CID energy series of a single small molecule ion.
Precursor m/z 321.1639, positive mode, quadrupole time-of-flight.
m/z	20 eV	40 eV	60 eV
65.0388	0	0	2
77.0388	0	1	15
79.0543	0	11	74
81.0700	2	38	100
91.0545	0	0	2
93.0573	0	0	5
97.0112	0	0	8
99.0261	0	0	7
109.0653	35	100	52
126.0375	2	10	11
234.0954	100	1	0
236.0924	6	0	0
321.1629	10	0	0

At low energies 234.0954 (C13H16NOS+) dominates the spectrum; 81.0700 (C6H9+) does so at high energies.
Adduct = [M+H]+
Formula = C17H24N2O2S
Name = N-[2-(morpholin-4-yl)-2-(thiophen-2-yl)ethyl]bicyclo[3.1.0]hexane-6-carboxamide
Smiles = C(CNC(=O)C1C2CCCC21)(c1cccs1)N1CCOCC1
